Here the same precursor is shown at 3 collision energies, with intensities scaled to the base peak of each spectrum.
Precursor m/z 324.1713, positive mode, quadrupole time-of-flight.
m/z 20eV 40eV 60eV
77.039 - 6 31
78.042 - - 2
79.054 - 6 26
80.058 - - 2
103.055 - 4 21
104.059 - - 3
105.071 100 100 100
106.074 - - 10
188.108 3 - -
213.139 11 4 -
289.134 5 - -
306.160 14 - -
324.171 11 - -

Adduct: [M+H]+
Fragments: 306.160 C19H20N3O+, 213.139 C14H17N2+, 105.071 C8H9+, 103.055 C8H7+, 79.054 C6H7+, 77.039 C6H5+
Formula: C19H21N3O2
Smiles: Cc1ccccc1CNc1ccccc1NC(=O)C1CCC(=O)N1
Name: N-(2-{[(2-methylphenyl)methyl]amino}phenyl)-5-oxopyrrolidine-2-carboxamide
